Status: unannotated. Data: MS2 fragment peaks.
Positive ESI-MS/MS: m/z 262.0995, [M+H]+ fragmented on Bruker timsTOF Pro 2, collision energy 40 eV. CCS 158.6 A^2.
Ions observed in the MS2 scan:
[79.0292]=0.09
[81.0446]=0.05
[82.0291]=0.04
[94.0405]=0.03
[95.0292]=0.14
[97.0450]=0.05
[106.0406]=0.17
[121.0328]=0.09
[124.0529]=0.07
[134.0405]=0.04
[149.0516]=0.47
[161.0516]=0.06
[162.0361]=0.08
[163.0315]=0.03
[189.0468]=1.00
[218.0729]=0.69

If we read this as [M+H]+, the neutral should be 262.0995 - 1.0073 = 261.0922 Da.
The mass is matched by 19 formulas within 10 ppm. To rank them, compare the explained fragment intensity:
C13H12FN3O2 +3.3 ppm, 95%
C8H13ClFN7 +6.6 ppm, 54%
C5H14ClF2N7O +2.2 ppm, 44%
C15H16ClNO +0.7 ppm, 37%
Selected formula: C13H12FN3O2 (error +3.3 ppm, RDBE 9).
Top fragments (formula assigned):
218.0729 C11H9FN3O+, loss of C2H4O
189.0468 C10H6FN2O+, loss of C3H7NO
161.0516 C9H6FN2+, loss of C4H7NO2
97.0450 C6H6F+, loss of C7H7N3O2
95.0292 C6H4F+, loss of C7H9N3O2
81.0446 C4H5N2+, loss of C9H8FNO2
79.0292 C4H3N2+, loss of C9H10FNO2
Fragment-to-structure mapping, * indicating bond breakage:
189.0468 *c1nccc(Oc2ccc(F)cc2)n1
97.0450 *c1ccc(F)cc1
95.0292 *c1ccc(F)cc1
81.0446 *c1ccnc(*)n1
Note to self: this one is c1cc(Oc2ccnc(N3CC(O)C3)n2)ccc1F, C13H12FN3O2.
